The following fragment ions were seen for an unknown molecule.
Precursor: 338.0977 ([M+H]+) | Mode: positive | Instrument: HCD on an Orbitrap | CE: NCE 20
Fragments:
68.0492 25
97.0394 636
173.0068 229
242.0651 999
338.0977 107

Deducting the [M+H]+ adduct from the precursor gives 338.0977 - 1.0073 = 337.0904 Da.
Mass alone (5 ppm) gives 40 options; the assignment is C15H16FN3O3S, error +2.3 ppm, RDBE 9.
Formulas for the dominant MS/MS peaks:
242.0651 C11H13FNO2S+, loss of C4H4N2O
173.0068 C7H6FO2S+, loss of C8H11N3O
97.0394 C4H5N2O+, loss of C11H12FNO2S
Fragment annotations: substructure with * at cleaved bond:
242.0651 *C1CCN(S(=O)(=O)c2ccc(F)cc2C)C1
173.0068 *S(=O)(=O)c1ccc(F)cc1C
97.0394 *Oc1ccncn1
Output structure Cc1cc(F)ccc1S(=O)(=O)N1CCC(Oc2ccncn2)C1, formula C15H16FN3O3S.
